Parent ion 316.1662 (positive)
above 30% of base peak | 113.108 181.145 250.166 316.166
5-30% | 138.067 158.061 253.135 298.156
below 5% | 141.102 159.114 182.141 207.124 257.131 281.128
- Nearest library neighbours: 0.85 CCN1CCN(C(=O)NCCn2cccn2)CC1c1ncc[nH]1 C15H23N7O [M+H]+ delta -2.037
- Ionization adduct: [M+H]+
- Candidate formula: C17H21N3O3
- Which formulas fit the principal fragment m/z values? 298.156 C17H20N3O2+; 281.128 C17H17N2O2+; 253.135 C16H17N2O+; 158.061 C10H8NO+; 141.102 C7H13N2O+; 113.108 C6H13N2+
- Neutral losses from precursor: H2O (water) to 298.156
- Predicted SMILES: NC(=O)CC1(O)CCCN(Cc2cc3ccccc3[nH]c2=O)C1
- Instrument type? Bruker timsTOF Pro 2
- Energy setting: 20 eV
- Collision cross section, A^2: 172.6
